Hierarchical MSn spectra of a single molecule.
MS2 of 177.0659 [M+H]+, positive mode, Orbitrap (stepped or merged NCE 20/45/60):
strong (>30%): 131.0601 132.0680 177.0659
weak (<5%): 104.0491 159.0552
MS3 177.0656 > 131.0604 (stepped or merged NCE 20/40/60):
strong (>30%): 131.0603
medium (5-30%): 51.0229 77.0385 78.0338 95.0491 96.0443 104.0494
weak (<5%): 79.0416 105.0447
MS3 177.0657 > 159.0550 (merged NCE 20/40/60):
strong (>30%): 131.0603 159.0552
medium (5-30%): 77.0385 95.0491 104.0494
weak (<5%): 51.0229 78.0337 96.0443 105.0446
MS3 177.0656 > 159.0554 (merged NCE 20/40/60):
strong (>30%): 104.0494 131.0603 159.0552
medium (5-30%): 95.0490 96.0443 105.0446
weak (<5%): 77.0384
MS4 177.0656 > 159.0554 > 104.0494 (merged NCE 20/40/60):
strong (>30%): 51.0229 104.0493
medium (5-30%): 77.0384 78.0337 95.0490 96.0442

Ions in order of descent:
C9H9N2O2+ -(CH2O2)-> C8H7N2+
C9H9N2O2+ -(H2O)-> C9H7N2O+ -(C2HNO)-> C7H6N+
Formula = C9H8N2O2
Smiles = O=C(O)Cc1c[nH]c2cnccc12
